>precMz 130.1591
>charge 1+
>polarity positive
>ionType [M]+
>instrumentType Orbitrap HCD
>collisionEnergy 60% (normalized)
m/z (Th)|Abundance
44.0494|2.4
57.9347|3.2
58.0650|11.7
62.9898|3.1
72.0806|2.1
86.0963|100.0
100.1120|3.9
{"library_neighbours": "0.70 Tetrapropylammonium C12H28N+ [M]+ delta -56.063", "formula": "C8H20N+", "np_class": "Fatty acids > Fatty acyls > Hydrocarbons", "smiles": "[N+](CC)(CC)(CC)CC", "name": "Tetraethylammonium"}
